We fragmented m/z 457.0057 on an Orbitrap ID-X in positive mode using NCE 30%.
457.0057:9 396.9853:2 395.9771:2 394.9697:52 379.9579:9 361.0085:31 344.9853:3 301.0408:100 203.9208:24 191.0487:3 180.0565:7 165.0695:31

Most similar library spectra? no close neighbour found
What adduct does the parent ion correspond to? [M+H]+
What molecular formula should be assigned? C17H15BrClFN4O3
Assign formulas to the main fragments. 394.9697 C15H10BrClFN4O+; 379.9579 C15H9BrClFN3O+; 361.0085 C15H11BrFN4O+; 203.9208 C6H4BrClN+; 180.0565 C8H7FN3O+
Which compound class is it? Organoheterocyclic compounds > Benzimidazoles
Structural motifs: amide; alcohol; aniline nitrogen; benzene ring; imidazole; aryl fluoride; aryl chloride
Report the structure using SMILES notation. c1(C(=O)NOCCO)cc2c(ncn2C)c(F)c1Nc1ccc(Br)cc1Cl
State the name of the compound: Selumetinib
